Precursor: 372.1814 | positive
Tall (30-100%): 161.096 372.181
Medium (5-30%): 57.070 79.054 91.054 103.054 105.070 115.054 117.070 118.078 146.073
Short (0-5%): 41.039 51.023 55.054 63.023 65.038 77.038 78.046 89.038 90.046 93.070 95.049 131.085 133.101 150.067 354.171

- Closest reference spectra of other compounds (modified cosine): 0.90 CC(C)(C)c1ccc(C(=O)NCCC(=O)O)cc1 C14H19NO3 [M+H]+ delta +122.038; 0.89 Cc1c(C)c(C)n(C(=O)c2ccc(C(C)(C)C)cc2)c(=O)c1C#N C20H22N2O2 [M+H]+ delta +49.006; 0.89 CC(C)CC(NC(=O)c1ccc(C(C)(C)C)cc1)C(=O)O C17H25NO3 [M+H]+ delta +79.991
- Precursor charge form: [M+H]+
- neutral_monoisotopic_mass: 371.1746
- Write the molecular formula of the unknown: C22H21N5O
- Any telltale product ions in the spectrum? 77.038 = phenyl; 57.070 = butyl cation
- Compound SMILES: CC(C)(C)c1ccc(C(=O)Nc2cccc(-c3ccc4nncn4n3)c2)cc1
- Instrument: Orbitrap ID-X, MSn scans merged into one pseudo-MS2
- Collision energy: NCE 20/40/60 merged
